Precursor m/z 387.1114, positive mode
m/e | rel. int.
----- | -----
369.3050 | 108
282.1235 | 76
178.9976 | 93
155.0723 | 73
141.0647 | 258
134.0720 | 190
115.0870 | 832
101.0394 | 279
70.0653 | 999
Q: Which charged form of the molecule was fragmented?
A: [M+H]+
Q: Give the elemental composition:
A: C20H19ClN2O4
Q: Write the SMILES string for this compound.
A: COCC(c1ccc(Cl)cc1)N(C)C(=O)c1ccc2c(c1)C(=O)N(C)C2=O
Q: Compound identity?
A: N-[1-(4-chlorophenyl)-2-methoxyethyl]-N,2-dimethyl-1,3-dioxo-2,3-dihydro-1H-isoindole-5-carboxamide
Q: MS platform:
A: Bruker timsTOF Pro 2
Q: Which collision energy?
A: stepped 20/40/60 eV
Q: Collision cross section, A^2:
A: 260.4
